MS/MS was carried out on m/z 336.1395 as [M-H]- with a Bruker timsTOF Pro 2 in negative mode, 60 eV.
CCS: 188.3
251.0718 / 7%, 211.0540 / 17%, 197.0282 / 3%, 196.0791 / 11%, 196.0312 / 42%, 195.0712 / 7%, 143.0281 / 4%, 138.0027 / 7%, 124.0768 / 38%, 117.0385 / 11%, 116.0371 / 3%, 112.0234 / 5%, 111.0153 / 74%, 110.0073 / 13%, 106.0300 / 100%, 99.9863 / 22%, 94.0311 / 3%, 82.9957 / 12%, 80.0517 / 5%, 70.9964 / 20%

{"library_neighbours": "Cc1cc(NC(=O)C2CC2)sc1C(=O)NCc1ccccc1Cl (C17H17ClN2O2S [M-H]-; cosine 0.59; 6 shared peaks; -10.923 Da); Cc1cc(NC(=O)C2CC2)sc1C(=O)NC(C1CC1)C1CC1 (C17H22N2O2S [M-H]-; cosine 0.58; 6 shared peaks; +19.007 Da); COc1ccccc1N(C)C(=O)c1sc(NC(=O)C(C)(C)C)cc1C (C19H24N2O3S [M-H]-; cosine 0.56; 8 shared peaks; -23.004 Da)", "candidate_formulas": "C9H23N9OS2 (+0.2 ppm), C16H21ClFN5 (-0.5 ppm), C16H23N3O3S (+2.3 ppm), C14H28NO4PS (-2.6 ppm), C10H23ClF3N5O2 (-7.3 ppm); 48 CHNOPSFCl formulas within 10 ppm", "formula": "C16H23N3O3S", "groups": "amide, lactam, piperazine, thiophene", "name": "2,2-dimethyl-N-[4-methyl-5-(2-methyl-3-oxopiperazine-1-carbonyl)thiophen-2-yl]propanamide", "smiles": "Cc1cc(NC(=O)C(C)(C)C)sc1C(=O)N1CCNC(=O)C1C"}
